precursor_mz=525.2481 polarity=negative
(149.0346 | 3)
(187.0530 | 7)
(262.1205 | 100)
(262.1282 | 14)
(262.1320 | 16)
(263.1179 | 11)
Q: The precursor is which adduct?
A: [2M-H]-
Q: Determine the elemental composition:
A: C13H17N3O3
Q: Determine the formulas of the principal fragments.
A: 262.1205 C13H16N3O3-; 187.0530 C10H7N2O2-; 149.0346 C7H5N2O2-
Q: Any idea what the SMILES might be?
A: CN1CCOC2CN(C(=O)c3cncc(O)c3)CC21
Q: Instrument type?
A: Bruker timsTOF Pro 2
Q: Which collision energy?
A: 60 eV
Q: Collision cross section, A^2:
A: 217.2
